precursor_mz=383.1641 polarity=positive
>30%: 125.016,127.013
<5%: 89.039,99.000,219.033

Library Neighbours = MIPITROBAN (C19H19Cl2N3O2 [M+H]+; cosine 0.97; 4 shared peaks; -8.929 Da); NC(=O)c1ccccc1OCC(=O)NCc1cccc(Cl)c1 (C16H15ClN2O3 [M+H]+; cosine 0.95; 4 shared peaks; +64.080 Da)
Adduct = [M+H]+
Candidate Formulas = C9H26ClF2N8O2P (-1.2 ppm), C21H23ClN4O (+2.1 ppm), C17H25F3O6 (-9.2 ppm); 103 CHNOPSFCl formulas within 10 ppm
Formula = C21H23ClN4O
Fragments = 125.016 C7H6Cl+
Diagnostic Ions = 125.016 = chlorobenzyl
Smiles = CN(C)C(CNC(=O)c1cnn(Cc2ccccc2Cl)c1)c1ccccc1
Instrument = Bruker timsTOF Pro 2
Collision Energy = 60 eV
Ccs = 199.4
